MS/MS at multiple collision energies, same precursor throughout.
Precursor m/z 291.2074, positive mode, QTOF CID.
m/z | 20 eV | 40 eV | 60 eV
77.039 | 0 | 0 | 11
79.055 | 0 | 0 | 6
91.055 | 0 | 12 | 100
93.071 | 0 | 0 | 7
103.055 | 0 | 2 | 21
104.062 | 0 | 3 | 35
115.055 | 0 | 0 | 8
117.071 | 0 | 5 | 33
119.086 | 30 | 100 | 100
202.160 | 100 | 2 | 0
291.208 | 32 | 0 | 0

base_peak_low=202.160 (C14H20N+); base_peak_high=119.086 (C9H11+)
ADDUCT: [M+H]+
FORMULA: C17H26N2O2
SMILES: CCc1ccc(CN2CCC(N(C)CC(=O)O)CC2)cc1
